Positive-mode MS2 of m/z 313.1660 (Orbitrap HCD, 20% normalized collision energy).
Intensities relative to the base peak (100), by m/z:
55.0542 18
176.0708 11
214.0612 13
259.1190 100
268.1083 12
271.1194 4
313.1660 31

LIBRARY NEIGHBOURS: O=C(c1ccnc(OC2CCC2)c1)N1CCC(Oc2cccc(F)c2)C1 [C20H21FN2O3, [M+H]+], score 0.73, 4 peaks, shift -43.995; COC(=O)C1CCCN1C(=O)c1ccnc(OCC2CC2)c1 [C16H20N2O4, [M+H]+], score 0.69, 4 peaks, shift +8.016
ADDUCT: [M+H]+
CANDIDATE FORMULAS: C17H20N4O2 (+0.3 ppm), C11H26Cl2N6 (-2.8 ppm), C16H24O6 (+4.6 ppm); 16 CHNOPSFCl formulas within 5 ppm
FORMULA: C17H20N4O2
FRAGMENTS: 259.1190 C13H15N4O2+, 214.0612 C11H8N3O2+, 55.0542 C4H7+
GROUPS: amide; benzene ring; pyrazole
SMILES: CN(C)C(=O)c1ccc(C(=O)Nc2cnn(CC3CC3)c2)cc1
